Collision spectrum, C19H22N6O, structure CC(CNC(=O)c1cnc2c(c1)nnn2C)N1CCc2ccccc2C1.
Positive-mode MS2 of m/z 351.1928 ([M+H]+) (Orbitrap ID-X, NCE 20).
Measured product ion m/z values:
m/e	133.040	134.096	190.097	218.103	351.192
int	0.07	0.24	0.15	1.00	0.40
